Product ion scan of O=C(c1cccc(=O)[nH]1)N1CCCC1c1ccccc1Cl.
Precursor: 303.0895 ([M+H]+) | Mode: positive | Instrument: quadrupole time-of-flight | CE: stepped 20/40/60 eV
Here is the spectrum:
# m/z	I
94.029	938
122.024	613
125.016	487
129.070	776
130.078	898
151.051	789
165.047	999
303.090	963
Ion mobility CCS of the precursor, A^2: 164.1
